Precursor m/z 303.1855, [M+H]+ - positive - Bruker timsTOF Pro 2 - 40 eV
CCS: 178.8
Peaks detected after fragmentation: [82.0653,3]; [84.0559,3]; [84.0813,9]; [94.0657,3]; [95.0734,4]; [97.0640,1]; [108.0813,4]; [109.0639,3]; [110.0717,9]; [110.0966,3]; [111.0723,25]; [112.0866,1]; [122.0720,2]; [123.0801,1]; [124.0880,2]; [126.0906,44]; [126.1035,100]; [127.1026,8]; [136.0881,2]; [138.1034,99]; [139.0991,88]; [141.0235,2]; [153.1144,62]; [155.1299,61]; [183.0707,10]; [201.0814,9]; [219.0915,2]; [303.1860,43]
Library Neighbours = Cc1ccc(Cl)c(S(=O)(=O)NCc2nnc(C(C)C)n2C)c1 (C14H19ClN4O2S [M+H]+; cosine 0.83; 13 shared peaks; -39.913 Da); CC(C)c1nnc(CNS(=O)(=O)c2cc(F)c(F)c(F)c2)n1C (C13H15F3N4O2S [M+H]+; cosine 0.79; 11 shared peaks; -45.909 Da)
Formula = C13H26N4O2S
Smiles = CC(C)c1nnc(CNS(=O)(=O)CCC(C)(C)C)n1C
